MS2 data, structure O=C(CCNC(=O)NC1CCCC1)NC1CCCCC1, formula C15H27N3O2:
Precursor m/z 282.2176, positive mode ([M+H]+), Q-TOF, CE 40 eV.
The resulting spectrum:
strong (>30%): 72.0448 [C3H6NO+] 83.0857 [C6H11+] 100.1127 [C6H14N+] 154.1232 [C9H16NO+] 171.1503 [C9H19N2O+]
medium (5-30%): 69.0725 71.0615 [C3H7N2+] 97.0408 [C4H5N2O+] 98.0243 [C4H4NO2+] 115.0509 [C4H7N2O2+] 142.1254 [C8H16NO+] 153.1385 [C9H17N2+] 197.1308
weak (<5%): 86.0965 [C5H12N+] 89.0706 [C3H9N2O+] 172.1437 [C8H18N3O+] 182.1306 [C9H16N3O+] 197.1271
